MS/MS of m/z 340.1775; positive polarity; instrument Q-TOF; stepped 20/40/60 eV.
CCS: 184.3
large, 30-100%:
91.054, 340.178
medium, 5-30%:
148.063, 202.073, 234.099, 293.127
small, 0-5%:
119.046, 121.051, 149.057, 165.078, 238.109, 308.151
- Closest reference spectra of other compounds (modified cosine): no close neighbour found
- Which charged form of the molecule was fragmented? [M+H]+
- Formulas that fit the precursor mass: C13H24F3N5S (-0.7 ppm), C9H23FN9O2P (+1.7 ppm), C18H21N5O2 (+2.1 ppm), C14H29NO6S (-3.9 ppm), C10H26ClN9S (-5.4 ppm); 33 CHNOPSFCl formulas within 10 ppm
- What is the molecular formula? C18H21N5O2
- Key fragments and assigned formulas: 238.109 C13H12N5+, 234.099 C10H12N5O2+, 202.073 C9H8N5O+, 148.063 C6H6N5+, 91.054 C7H7+
- Which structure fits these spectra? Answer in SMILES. CCC(Cc1ccccc1)c1nc(-c2cnc(COC)nc2N)no1
